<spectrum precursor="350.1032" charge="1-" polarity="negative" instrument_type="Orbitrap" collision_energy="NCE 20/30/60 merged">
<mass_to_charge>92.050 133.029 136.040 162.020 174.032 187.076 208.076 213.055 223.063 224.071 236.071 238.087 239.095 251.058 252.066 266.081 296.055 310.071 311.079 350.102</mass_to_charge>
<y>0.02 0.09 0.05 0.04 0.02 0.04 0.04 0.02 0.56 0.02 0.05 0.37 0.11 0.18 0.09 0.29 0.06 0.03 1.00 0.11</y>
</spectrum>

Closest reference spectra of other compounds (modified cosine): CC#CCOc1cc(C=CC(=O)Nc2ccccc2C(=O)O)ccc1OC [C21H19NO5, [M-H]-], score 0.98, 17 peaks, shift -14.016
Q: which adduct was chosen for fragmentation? [M-H]-
State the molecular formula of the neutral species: C20H17NO5
MS2 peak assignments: 311.079 C17H13NO5-; 266.081 C16H12NO3-; 251.058 C15H9NO3-; 239.095 C15H13NO2-; 238.087 C15H12NO2-
Which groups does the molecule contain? carboxylic acid, amide, methoxy, benzene ring, alkyne
Structure, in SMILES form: C#CCOc1ccc(C=CC(=O)Nc2ccccc2C(=O)O)cc1OC
